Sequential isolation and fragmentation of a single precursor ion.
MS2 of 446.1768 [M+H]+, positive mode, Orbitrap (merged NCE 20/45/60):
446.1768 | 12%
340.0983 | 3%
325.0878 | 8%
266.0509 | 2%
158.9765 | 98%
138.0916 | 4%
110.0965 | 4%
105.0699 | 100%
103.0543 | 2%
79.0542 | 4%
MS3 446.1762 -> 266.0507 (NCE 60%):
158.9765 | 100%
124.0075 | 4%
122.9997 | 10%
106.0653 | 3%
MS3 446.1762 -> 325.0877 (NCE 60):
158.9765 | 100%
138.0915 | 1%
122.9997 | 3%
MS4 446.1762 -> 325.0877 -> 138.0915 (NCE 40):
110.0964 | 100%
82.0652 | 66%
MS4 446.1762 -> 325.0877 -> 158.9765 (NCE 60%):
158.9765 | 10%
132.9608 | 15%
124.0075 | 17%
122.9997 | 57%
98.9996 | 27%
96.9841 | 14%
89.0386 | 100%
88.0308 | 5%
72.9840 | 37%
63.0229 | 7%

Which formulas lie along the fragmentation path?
C24H30Cl2N3O+ -(C10H16N2O)-> C14H14Cl2N+
C24H30Cl2N3O+ -(C8H11N)-> C16H19Cl2N2O+ -(C8H7Cl2N)-> C8H12NO+
C24H30Cl2N3O+ -(C8H11N)-> C16H19Cl2N2O+ -(C9H14N2O)-> C7H5Cl2+
Question: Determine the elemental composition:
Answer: C24H29Cl2N3O
Question: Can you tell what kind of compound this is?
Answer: Organoheterocyclic compounds / Azaspirodecane derivatives
Question: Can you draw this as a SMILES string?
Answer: Cc1ccc(CNC(=O)N2CCCC3(CCN(Cc4ccc(Cl)c(Cl)c4)C3)C2)cc1
